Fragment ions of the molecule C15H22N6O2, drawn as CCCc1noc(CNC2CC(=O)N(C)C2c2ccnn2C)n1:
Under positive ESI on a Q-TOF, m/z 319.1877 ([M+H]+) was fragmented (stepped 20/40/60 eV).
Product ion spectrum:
'95.0612' '449' C5H7N2+ | '133.0745' '166' | '148.0877' '212' C8H10N3+ | '176.0830' '480' C9H10N3O+ | '178.0984' '196' C9H12N3O+ | '207.1248' '1000' C10H15N4O+ | '288.1459' '449' C14H18N5O2+ | '319.1879' '279' C15H23N6O2+
Ion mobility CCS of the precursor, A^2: 176.8
